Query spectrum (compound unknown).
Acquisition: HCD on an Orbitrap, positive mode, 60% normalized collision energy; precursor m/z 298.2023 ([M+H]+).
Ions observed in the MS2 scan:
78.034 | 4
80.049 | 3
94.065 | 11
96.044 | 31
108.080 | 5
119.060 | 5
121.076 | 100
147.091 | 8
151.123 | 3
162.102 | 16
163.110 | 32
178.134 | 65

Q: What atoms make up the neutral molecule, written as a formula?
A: C17H23N5
Q: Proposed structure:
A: CCc1cc(CC)nc(N2CCN(c3ccccn3)CC2)n1
